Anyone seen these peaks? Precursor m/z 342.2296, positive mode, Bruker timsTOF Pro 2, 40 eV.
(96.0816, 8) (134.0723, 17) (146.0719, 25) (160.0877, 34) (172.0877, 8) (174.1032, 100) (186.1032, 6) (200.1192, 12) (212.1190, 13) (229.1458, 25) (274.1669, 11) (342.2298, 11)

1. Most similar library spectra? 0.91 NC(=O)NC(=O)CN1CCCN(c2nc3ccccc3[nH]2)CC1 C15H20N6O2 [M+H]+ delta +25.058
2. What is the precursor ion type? [M+H]+
3. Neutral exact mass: 341.2216
4. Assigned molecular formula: C19H27N5O
5. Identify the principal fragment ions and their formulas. 229.1458 C13H17N4+, 174.1032 C10H12N3+, 160.0877 C9H10N3+
6. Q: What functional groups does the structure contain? amide, tertiary amine, benzene ring, imidazole
7. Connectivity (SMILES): CC(NC(=O)CN1CCCN(c2nc3ccccc3[nH]2)CC1)C1CC1
8. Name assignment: 2-[4-(1H-1,3-benzodiazol-2-yl)-1,4-diazepan-1-yl]-N-(1-cyclopropylethyl)acetamide
